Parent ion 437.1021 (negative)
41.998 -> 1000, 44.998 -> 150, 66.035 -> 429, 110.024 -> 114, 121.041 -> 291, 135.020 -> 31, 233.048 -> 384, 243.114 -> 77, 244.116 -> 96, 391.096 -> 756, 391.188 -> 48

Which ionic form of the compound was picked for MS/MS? [M+HCOO]-
Possible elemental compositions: C21H17ClN4O2 (-0.3 ppm), C14H16F4N6OS (-0.9 ppm), C21H25ClOS2 (+0.9 ppm), C17H23F2O4PS (+4.1 ppm), C15H27ClF2O3S2 (-4.9 ppm); 92 CHNOPSFCl formulas within 5 ppm
Which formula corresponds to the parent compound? C21H17ClN4O2
Best-matching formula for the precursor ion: C22H18ClN4O4-
Which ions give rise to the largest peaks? 391.096 C21H16ClN4O2-; 66.035 C4H4N-; 41.998 CNO-
In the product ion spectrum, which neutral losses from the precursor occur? CH2O2 (formic acid from the adduct) to 391.096
Which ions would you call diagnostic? 41.998 = cyanate
What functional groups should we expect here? amide; benzene ring; aryl chloride
Any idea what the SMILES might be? O=C(NCc1cccc(Cl)c1)c1cccn1Cc1nc(-c2ccccc2)no1
Which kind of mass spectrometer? Orbitrap ID-X, MSn scans merged into one pseudo-MS2
Energy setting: merged NCE 15/20/40/60
